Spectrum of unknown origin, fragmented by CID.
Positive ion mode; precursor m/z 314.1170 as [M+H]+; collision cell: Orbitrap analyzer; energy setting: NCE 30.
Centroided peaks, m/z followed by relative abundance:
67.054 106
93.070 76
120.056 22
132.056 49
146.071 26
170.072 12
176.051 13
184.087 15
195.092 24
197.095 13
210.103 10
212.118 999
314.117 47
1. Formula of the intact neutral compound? C16H16ClN5
2. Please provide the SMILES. c1(N2C3CCC2CC(n2cc(Cl)cn2)C3)cccnc1C#N
